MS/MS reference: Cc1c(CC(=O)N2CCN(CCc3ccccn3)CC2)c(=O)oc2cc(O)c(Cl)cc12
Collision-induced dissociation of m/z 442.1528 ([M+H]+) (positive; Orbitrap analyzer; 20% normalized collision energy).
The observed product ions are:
# large (30-100%)
349.0946, 442.1528
# medium (5-30%)
192.1489, 251.0101
# small (0-5%)
99.0913
